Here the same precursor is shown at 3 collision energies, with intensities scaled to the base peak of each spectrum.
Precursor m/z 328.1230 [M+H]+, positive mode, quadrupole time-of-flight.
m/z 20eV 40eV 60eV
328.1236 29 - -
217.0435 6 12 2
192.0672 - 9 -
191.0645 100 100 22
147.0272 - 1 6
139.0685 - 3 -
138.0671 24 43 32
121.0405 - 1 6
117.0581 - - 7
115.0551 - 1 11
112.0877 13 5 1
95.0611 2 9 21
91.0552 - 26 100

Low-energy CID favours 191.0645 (C10H11N2S+), whereas high-energy CID favours 91.0552 (C7H7+).
Anyone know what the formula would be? C16H17N5OS. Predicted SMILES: Cc1n[nH]c(C)c1NC(=O)Nc1ncc(Cc2ccccc2)s1.
